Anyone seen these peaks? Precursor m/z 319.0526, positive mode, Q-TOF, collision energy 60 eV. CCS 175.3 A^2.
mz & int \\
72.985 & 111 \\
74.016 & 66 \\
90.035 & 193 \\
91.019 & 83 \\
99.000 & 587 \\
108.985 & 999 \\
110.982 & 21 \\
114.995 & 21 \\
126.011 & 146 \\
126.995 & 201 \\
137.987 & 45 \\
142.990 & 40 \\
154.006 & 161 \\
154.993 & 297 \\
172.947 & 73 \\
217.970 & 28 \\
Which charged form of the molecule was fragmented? [M+H]+
Possible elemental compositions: C12H15ClN2O4S (+3.8 ppm), C10H12ClFN6OS (-4.0 ppm), C11H14ClF3O5 (-9.0 ppm); 91 CHNOPSFCl formulas within 10 ppm
Elemental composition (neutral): C12H15ClN2O4S
Formula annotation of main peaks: 172.947 C6H2ClO2S+, 154.006 C7H5ClNO+, 126.011 C6H5ClN+, 108.985 C6H2Cl+, 91.019 C6H3O+, 90.035 C6H4N+, 74.016 C6H2+
Tentative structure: CC1(O)CCN(C(=O)c2ccc(S(N)(=O)=O)c(Cl)c2)C1
